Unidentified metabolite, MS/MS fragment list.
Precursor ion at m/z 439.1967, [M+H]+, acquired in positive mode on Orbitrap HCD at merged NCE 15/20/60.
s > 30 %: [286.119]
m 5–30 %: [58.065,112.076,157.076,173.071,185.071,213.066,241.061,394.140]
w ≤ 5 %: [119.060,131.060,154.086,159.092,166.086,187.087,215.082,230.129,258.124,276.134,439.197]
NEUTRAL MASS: 438.1903
FORMULA: C23H26N4O5
RDBE: 13
SMILES: CCNC(=O)CCc1nc2ccccc2n(CC(=O)Nc2cc(OC)cc(OC)c2)c1=O
NAME: 3-(4-{[(3,5-DIMETHOXYPHENYL)CARBAMOYL]METHYL}-3-OXO-3,4-DIHYDROQUINOXALIN-2-YL)-N-ETHYLPROPANAMIDE
